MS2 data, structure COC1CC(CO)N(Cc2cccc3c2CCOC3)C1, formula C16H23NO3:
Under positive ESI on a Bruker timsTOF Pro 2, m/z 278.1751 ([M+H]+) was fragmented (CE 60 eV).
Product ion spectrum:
117.070, 0.47; 115.055, 1.00; 91.055, 0.73
